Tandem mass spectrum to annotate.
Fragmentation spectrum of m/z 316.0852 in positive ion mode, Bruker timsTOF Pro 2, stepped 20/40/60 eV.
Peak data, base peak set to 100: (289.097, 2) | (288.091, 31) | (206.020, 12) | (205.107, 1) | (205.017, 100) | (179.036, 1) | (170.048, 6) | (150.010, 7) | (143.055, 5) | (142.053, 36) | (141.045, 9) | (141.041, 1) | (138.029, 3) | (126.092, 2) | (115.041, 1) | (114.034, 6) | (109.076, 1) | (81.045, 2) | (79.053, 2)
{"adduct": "[M+H-NH3]+", "neutral_losses": "CO (carbon monoxide) to 288.091", "formula": "C16H17ClN4O2", "smiles": "C1CCC(NC(=O)c2ccn(-c3ccc(Cl)cc3)n2)(C(N)=O)C1"}
